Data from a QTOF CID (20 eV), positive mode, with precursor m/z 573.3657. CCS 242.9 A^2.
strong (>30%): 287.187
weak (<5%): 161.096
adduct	[2M+H]+
formula	C16H22N4O
smiles	c1ccc2c(c1CN(C)Cc1nncn1C)OC(C)(C)C2
